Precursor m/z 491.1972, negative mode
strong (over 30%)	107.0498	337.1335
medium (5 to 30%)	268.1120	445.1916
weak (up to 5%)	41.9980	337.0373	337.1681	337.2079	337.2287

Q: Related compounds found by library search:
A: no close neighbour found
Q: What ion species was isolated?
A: [M+HCOO]-
Q: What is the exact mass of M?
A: 446.1988
Q: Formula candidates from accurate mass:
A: C21H38Cl2F2OS (+0.3 ppm), C22H30N4O4S (+0.5 ppm), C15H30N10O2S2 (-1.0 ppm), C14H34N6O6S2 (+2.0 ppm), C18H34F3N2O3PS (+2.3 ppm); 87 CHNOPSFCl formulas within 5 ppm
Q: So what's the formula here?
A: C22H30N4O4S
Q: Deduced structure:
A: Cc1ccccc1OCCNC(=O)Nc1cccc(S(=O)(=O)N2CCCN(C)CC2)c1
Q: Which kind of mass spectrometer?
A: Orbitrap ID-X
Q: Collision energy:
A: NCE 20%
